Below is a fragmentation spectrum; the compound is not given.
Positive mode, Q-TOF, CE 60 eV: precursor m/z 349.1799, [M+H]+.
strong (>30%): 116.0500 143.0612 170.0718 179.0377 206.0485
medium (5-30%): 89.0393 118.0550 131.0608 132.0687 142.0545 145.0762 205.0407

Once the [M+H]+ adduct is accounted for, M = 349.1799 - 1.0073 = 348.1726 Da.
Tolerance 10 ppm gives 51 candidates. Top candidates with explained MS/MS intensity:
C18H25ClN4O +2.7 ppm, 100%
C17H25N4O2P +3.2 ppm, 100%
C16H21FN6O2 +4.7 ppm, 100%
C19H20N6O +7.9 ppm, 98%
Tie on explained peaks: C18H25ClN4O vs C17H25N4O2P. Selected C18H25ClN4O at +2.7 ppm, RDBE 8.
Subformula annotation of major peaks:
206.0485 C10H9ClN3+, loss of C8H17NO
170.0718 C10H8N3+, loss of C8H18ClNO
143.0612 C9H7N2+, loss of C9H19ClN2O
132.0687 C8H8N2+, loss of C10H18ClN2O
116.0500 C8H6N+, loss of C10H20ClN3O
Everything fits N-{[2-(4-chloro-1H-pyrazol-1-yl)-6-methylpyridin-3-yl]methyl}-2,2,5,5-tetramethyloxolan-3-amine, C18H25ClN4O, SMILES Cc1ccc(CNC2CC(C)(C)OC2(C)C)c(-n2cc(Cl)cn2)n1.
Any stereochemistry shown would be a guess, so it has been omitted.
